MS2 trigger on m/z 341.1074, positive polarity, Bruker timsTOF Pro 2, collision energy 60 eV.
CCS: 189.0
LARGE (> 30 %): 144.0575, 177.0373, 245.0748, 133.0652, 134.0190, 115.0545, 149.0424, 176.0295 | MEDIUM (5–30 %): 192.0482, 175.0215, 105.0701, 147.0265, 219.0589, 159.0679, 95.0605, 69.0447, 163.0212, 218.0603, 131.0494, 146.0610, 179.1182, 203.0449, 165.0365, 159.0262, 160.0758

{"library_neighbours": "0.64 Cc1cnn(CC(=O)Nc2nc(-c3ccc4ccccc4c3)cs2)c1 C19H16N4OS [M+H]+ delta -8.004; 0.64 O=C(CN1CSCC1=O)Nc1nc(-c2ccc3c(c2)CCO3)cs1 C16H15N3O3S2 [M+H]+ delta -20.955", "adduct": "[M+H]+", "candidate_formulas": "C17H16N4O2S (+2.1 ppm), C16H20O6S (+6.1 ppm), C12H19F6O2P (-7.5 ppm); 89 CHNOPSFCl formulas within 10 ppm", "formula": "C17H16N4O2S", "fragments": "245.0748 C13H13N2OS+; 219.0589 C11H11N2OS+; 105.0701 C8H9+; 95.0605 C5H7N2+; 69.0447 C3H5N2+", "smiles": "c1cc2c(cc1-c1csc(NC(=O)C(C)n3ccnc3)n1)CCO2"}
